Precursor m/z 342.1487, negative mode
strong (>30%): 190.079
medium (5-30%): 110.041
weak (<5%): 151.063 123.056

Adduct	[M-H]-
Candidate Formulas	C16H18FN7O (+0.8 ppm), C14H23FN5O2P (-4.0 ppm), C15H22FN3O5 (+4.7 ppm), C13H24F3N3O2S (+5.4 ppm); 51 CHNOPSFCl formulas within 10 ppm
Formula	C16H18FN7O
Precursor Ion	C16H17FN7O-
Smiles	Cc1cc(NC(=O)NCCCn2ccnn2)nn1-c1cccc(F)c1
Instrument	Bruker timsTOF Pro 2
Collision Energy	20/40/60 eV combined
Ccs	186.1
